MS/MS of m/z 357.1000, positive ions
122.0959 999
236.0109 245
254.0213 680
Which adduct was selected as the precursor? [M+H]+. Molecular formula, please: C19H17ClN2O3. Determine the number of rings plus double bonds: 12. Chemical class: Benzenoids > Benzene and substituted derivatives > Anilides. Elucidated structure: CCN(C(=O)c1c(O)c2c(Cl)cccc2n(C)c1=O)c1ccccc1. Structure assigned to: Laquinimod. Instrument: Orbitrap ID-X. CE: NCE 20.
